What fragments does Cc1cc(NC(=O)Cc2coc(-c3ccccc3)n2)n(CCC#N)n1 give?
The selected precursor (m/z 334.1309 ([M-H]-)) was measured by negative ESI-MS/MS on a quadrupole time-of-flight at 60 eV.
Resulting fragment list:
mz	relative abundance
96.056	100
105.046	23
106.041	48
122.036	51
122.039	10
130.066	7
132.057	11
142.067	16
143.071	9
144.045	18
145.053	10
156.043	16
175.050	16
184.042	15
CCS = 189.7
